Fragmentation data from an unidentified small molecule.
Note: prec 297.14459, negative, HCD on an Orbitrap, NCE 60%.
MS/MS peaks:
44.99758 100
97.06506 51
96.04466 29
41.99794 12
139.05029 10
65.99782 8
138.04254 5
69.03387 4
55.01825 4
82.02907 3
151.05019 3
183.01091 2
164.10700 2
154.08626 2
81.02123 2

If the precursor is [M+HCOO]-, then M = 297.14459 - 44.9982 = 252.1464 Da.
We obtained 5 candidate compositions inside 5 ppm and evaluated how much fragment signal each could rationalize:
C7H21N6O2P +0.1 ppm, 90%
C8H21ClN6O -0.6 ppm, 72%
C13H23ClF2 +3.0 ppm, 67%
C11H22F2N2S -3.1 ppm, 87%
C13H20N2O3 -4.0 ppm, 99%
The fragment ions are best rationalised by C13H20N2O3 (delta -4.0 ppm, RDBE 5).
Which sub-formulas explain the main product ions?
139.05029 C6H7N2O2-, loss of C8H14O3
138.04254 C6H6N2O2-, loss of C8H15O3
97.06506 C6H9O-, loss of C8H12N2O4
96.04466 C5H6NO-, loss of C9H15NO4
69.03387 C4H5O-, loss of C10H16N2O4
55.01825 C3H3O-, loss of C11H18N2O4
41.99794 CNO-, loss of C13H21NO4; cyanate
Possible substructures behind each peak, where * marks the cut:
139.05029 *NC(=O)c1c(C)noc1C
138.04254 *NC(=O)c1c(C)noc1C
97.06506 *C1(CO)CCCC1
96.04466 *c1c(C)noc1C
Result: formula C13H20N2O3, SMILES Cc1noc(C)c1C(=O)NCC1(CO)CCCC1
